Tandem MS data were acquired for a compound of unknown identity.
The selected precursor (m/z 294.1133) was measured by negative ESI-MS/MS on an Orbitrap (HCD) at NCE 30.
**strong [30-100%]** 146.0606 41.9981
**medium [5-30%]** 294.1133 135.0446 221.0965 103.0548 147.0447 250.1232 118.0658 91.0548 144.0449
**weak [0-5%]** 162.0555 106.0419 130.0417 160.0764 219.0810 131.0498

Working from [M-H]-: M = 294.1133 + 1.0073 = 295.1206 Da.
Within 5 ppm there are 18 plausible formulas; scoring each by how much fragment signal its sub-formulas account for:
C18H17NO3 -0.9 ppm, 100%
C12H18N5O2P +2.6 ppm, 97%
C11H14FN7O2 +4.3 ppm, 97%
Fragment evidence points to C18H17NO3; deviation -0.9 ppm, 11 rings plus double bonds.
Assign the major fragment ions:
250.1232 C17H16NO-, loss of carbon dioxide (CO2)
221.0965 C16H13O-, loss of C2H3NO2
147.0447 C9H7O2-, loss of C9H9NO
146.0606 C9H8NO-, loss of C9H8O2
135.0446 C8H7O2-, loss of C10H9NO
103.0548 C8H7-, loss of C10H9NO3
41.9981 CNO-, loss of C17H16O2; cyanate
Substructures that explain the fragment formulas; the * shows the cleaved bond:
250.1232 *c1ccc(CCNC(=O)C2Cc3ccccc32)cc1
147.0447 *CCc1ccc(C(=O)O)cc1
146.0606 *NC(=O)C1Cc2ccccc21
135.0446 *Cc1ccc(C(=O)O)cc1
All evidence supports C18H17NO3 with the connectivity O=C(O)c1ccc(CCNC(=O)C2Cc3ccccc32)cc1.
Some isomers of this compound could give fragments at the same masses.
